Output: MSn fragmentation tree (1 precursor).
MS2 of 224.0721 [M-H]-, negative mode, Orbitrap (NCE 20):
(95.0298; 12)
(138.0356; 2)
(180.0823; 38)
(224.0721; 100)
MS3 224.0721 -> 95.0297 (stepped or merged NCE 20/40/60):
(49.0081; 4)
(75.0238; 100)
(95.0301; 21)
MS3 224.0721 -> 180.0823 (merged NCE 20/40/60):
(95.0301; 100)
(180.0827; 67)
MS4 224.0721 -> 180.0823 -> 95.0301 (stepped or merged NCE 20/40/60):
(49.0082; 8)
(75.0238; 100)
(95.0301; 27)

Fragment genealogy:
C11H11FNO3- -(C5H7NO3)-> C6H4F-
C11H11FNO3- -(CO2)-> C10H11FNO- -(C4H7NO)-> C6H4F-
FORMULA	C11H12FNO3
SMILES	CC(C)(NC(=O)c1ccc(F)cc1)C(=O)O
